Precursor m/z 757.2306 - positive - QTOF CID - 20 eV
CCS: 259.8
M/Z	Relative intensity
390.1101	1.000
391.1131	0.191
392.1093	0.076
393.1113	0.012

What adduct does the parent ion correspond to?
[2M+Na]+
From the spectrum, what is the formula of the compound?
C16H21N3O5S
